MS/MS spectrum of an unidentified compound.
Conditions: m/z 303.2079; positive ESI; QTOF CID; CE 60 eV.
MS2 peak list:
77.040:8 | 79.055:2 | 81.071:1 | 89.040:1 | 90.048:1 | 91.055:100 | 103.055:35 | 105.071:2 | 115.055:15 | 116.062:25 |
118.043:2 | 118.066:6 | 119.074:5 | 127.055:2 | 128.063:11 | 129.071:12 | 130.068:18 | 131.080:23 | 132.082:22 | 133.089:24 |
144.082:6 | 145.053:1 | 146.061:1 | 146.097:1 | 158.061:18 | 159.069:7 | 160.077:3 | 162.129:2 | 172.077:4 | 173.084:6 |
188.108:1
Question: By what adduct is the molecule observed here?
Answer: [M+H]+
Question: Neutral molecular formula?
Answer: C18H26N2O2
Question: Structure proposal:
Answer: CN(CC1(c2ccccc2)CC1)C(=O)NC1CCCOCC1
